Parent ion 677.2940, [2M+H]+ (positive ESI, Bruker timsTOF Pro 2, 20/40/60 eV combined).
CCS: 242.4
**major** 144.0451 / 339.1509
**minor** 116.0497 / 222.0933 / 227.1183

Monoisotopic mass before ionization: 338.1431. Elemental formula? C20H19FN2O2. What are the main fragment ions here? 339.1509 C20H20FN2O2+; 227.1183 C14H15N2O+. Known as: 7-{2-[(4-fluorophenoxy)methyl]pyrrolidine-1-carbonyl}-1H-indole. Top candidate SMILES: O=C(c1cccc2cc[nH]c12)N1CCCC1COc1ccc(F)cc1.
